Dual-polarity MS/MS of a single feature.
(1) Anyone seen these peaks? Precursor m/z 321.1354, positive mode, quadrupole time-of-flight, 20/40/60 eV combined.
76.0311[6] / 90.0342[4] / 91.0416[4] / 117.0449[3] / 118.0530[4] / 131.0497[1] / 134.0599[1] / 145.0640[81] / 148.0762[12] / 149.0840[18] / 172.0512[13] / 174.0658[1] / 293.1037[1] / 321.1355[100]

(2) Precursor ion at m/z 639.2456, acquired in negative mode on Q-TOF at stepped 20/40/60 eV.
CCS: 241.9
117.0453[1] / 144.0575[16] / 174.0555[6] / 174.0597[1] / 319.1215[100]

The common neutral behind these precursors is 320.1281 from 321.1354 as [M+H]+; 320.1264 from 639.2456 as [2M-H]-.
Based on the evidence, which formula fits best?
C18H16N4O2
Note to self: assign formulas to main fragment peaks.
from the [M+H]+ precursor, 172.0512 C9H6N3O+, 148.0762 C9H10NO+, 145.0640 C10H9O+, 90.0342 C6H4N+, 76.0311 C6H4+
Canonical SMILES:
O=C(c1ccc(-n2cnnc2)cc1)N1CCCc2cccc(O)c21
